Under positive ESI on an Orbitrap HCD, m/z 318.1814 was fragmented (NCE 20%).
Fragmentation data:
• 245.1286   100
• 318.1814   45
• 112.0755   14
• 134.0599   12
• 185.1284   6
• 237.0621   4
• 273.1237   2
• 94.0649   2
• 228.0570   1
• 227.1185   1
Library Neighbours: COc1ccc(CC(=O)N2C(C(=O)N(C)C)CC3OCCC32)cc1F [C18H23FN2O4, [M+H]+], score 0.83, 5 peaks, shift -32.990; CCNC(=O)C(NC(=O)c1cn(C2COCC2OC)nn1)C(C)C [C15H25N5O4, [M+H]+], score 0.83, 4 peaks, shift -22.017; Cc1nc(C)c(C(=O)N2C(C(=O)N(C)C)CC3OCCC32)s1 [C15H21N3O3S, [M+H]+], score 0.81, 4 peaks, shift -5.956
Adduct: [M+H]+
Formula: C17H23N3O3
Fragments: 245.1286 C14H17N2O2+, 185.1284 C9H17N2O2+, 134.0599 C8H8NO+, 112.0755 C6H10NO+
Smiles: CN(C)C(=O)C1CC2OCCC2N1C(=O)CCc1cccnc1
